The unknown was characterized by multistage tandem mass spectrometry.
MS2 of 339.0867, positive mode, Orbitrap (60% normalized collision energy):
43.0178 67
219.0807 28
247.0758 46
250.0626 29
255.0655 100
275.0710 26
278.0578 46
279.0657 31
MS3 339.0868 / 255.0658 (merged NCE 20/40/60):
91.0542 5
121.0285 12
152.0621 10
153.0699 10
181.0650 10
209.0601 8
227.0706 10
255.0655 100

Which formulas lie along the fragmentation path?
C19H15O6+, minus C4H4O2 gives C15H11O4+
adduct: [M+H]+
formula: C19H14O6
np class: Polyketides > Polycyclic aromatic polyketides > Angucyclines
smiles: CC1(O)CC(=O)c2c(cc(O)c3c2C(=O)c2cccc(O)c2C3=O)C1
name: Rabelomycin
